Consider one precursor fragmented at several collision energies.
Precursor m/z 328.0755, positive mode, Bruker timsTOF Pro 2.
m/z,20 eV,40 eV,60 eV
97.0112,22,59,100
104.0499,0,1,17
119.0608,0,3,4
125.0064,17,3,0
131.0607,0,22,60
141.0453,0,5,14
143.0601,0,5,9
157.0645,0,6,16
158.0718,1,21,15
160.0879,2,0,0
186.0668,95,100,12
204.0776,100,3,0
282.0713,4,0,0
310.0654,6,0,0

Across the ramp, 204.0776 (C10H10N3O2+) is the base peak at the low end and 97.0112 (C5H5S+) at the high end.
Precursor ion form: [M+H]+. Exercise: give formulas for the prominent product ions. 204.0776 C10H10N3O2+; 186.0668 C10H8N3O+; 158.0718 C9H8N3+; 141.0453 C9H5N2+; 125.0064 C6H5OS+; 104.0499 C7H6N+; 97.0112 C5H5S+. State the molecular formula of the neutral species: C16H13N3O3S. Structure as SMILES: O=C(Cc1cccs1)Nc1ccccc1-n1ccc(C(=O)O)n1.
